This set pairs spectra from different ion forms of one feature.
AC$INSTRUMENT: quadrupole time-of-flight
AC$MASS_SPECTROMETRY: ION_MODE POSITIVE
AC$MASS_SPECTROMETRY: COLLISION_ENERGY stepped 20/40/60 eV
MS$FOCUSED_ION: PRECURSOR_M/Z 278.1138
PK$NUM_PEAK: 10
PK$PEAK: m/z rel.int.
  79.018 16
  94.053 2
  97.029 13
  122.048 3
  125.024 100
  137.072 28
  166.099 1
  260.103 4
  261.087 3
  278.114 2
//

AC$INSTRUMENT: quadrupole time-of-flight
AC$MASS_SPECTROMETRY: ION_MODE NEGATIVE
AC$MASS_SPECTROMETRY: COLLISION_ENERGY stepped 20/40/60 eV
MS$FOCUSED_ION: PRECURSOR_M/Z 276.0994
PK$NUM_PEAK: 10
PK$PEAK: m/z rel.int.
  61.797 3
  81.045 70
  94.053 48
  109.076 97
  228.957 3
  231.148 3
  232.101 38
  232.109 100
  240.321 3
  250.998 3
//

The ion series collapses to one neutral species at 277.1065 from 278.1138 as [M+H]+, 277.1067 from 276.0994 as [M-H]-.
Suggest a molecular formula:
C13H15N3O4
Major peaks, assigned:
from the [M-H]- precursor, 232.109 C12H14N3O2-, 109.076 C6H9N2-
Structure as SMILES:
CC(C)c1cc(C(=O)NCc2ccc(C(=O)O)o2)n[nH]1
What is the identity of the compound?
5-({[5-(propan-2-yl)-1H-pyrazol-3-yl]formamido}methyl)furan-2-carboxylic acid
